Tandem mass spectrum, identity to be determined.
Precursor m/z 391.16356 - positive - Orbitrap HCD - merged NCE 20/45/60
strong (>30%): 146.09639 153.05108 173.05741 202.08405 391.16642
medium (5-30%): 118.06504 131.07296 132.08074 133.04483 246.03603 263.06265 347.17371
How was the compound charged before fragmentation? [M+H]+
Give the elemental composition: C21H21F3N2O2
Which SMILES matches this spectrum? O=C1Nc2ccccc2C2(CCN(CCc3ccc(C(F)(F)F)cc3)CC2)O1
